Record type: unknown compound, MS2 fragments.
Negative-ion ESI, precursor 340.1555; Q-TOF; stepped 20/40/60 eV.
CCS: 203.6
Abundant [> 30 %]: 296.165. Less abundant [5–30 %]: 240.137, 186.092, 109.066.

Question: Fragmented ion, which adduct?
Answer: [M-H]-
Question: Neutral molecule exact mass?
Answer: 341.1627
Question: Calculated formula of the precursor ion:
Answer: C20H22NO4-
Question: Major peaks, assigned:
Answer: 296.165 C19H22NO2-; 186.092 C12H12NO-; 109.066 C7H9O-
Question: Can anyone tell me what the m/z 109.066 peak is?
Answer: C7H9O-
Question: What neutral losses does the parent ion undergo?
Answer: CO2 (carbon dioxide) to 296.165
Question: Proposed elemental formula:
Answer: C20H23NO4
Question: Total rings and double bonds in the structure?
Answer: 10
Question: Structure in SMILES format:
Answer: CCc1cc(C)c(C(=O)N2CCC(C(=O)O)(c3ccccc3)CC2)o1
Question: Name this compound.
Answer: 1-(5-ethyl-3-methylfuran-2-carbonyl)-4-phenylpiperidine-4-carboxylic acid
